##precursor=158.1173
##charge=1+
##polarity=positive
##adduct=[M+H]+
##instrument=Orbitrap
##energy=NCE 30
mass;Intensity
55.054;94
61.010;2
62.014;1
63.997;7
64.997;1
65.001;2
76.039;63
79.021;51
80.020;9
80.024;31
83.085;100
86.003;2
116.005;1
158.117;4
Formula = C8H15NO2
Smiles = O=C(O)CNC1CCCCC1
Name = N-cyclohexylglycine
